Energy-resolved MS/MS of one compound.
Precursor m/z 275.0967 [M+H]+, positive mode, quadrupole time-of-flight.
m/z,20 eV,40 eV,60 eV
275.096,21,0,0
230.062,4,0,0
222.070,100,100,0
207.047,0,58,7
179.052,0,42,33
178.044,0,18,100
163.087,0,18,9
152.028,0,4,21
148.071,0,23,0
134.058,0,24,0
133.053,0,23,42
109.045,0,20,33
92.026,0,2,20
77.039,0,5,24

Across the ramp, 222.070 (C10H12N3OS+) is the base peak at the low end and 178.044 (C8H8N3S+) at the high end.
- Assign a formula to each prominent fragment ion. 222.070 C10H12N3OS+; 207.047 C9H9N3OS+; 178.044 C8H8N3S+; 152.028 C6H6N3S+; 77.039 C6H5+
- Which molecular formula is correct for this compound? C13H14N4OS
- Any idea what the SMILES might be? COc1ccc(-c2nnc(SCCC#N)n2C)cc1
